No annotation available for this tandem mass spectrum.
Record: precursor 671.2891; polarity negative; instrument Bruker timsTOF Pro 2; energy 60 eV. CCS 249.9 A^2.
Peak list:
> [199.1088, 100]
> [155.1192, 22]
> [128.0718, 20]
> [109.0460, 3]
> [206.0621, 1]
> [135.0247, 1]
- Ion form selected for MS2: [2M-H]-
- What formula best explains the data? C17H21FN2O4
- Contained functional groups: carboxylic acid, amide, benzene ring, piperidine, aryl fluoride
- Structural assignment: N1(C(=O)CN(C)C(=O)Cc2cccc(F)c2)CCCC(C(=O)O)C1
